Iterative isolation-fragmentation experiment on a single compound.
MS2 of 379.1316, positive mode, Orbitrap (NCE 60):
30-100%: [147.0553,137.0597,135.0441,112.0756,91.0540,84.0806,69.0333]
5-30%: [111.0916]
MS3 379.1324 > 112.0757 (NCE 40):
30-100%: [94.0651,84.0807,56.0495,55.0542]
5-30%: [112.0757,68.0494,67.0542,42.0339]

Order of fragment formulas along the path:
C18H23N2O5S+ -(C12H13NO4S)-> C6H10NO+
Which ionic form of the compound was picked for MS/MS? [M+H]+
So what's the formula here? C18H22N2O5S
Structure, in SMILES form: C(=O)(C1CC1)N1CCC(C(=O)NS(=O)(=O)c2ccc3c(c2)CCO3)CC1
